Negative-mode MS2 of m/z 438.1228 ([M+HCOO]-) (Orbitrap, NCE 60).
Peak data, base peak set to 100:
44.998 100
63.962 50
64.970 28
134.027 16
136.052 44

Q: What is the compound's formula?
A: C19H23NO6S
Q: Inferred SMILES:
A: COc1ccc(CC(=O)N2CCC(S(=O)(=O)Cc3ccco3)C2)cc1OC
